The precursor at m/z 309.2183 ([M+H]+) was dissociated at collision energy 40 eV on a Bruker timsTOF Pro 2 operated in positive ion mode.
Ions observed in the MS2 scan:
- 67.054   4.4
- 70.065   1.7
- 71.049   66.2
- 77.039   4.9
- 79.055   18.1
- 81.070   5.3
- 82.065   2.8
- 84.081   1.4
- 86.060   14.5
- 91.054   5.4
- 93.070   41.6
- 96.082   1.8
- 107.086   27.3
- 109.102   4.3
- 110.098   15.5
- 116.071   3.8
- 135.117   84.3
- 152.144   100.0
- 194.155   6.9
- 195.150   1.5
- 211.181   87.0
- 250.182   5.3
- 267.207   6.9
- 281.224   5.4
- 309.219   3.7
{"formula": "C17H28N2O3", "groups": "amide; piperidine; pyrrolidine", "smiles": "CC(=O)NC(C)CC1CC2CCC(C1)N2C(=O)C1CCCO1"}
